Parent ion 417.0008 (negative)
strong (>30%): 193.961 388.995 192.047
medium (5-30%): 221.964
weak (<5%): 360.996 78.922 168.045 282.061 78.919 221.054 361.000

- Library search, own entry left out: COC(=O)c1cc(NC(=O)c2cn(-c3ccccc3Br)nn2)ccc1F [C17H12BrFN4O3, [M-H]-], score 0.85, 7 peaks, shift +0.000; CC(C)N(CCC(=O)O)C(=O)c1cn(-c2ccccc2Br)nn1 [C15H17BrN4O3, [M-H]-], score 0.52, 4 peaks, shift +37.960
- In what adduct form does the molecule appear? [M-H]-
- Formula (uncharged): C17H12BrFN4O3
- Formula, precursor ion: C17H11BrFN4O3-
- RDB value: 13
- What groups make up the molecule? ester; amide; methoxy; benzene ring; aryl fluoride; aryl bromide
- Annotated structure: COC(=O)c1cc(NC(=O)c2cn(-c3cccc(Br)c3)nn2)ccc1F
- Library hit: methyl 5-[1-(3-bromophenyl)-1H-1,2,3-triazole-4-amido]-2-fluorobenzoate
- Instrument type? Bruker timsTOF Pro 2
- Collision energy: 20 eV
- CCS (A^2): 195.7
